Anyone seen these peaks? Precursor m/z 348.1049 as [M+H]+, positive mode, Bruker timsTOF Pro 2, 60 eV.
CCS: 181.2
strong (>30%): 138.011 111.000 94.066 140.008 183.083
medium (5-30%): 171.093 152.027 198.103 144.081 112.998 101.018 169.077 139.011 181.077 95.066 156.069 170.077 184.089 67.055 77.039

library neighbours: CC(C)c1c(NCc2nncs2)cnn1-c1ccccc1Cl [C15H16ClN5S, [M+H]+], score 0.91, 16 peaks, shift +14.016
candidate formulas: C16H18ClN5S (+1.4 ppm), C18H18FNO3S (-4.4 ppm), C21H14FNO3 (+5.3 ppm), C8H14ClF4N9 (-5.9 ppm), C13H22ClN5S2 (-8.3 ppm); 85 CHNOPSFCl formulas within 10 ppm
formula: C16H18ClN5S
fragments: 198.103 C12H12N3+; 171.093 C11H11N2+; 111.000 C4H3N2S+; 101.018 C3H5N2S+; 94.066 C6H8N+
diagnostic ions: 77.039 = phenyl
smiles: Cc1nnc(CNc2cnn(-c3ccccc3Cl)c2C(C)C)s1
